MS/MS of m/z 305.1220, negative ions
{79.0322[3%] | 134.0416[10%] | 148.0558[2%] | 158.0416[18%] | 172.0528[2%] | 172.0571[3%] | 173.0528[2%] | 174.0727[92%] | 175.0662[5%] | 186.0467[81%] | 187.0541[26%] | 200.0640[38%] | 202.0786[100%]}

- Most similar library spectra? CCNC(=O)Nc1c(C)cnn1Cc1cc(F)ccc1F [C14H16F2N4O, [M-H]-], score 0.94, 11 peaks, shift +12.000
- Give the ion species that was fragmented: [M-H]-
- Neutral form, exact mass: 306.1292
- What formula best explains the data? C15H16F2N4O
- Give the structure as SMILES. Cc1cnn(Cc2cc(F)ccc2F)c1NC(=O)NC1CC1
- Instrument: Bruker timsTOF Pro 2
- Collision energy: 40 eV
- CCS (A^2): 170.2
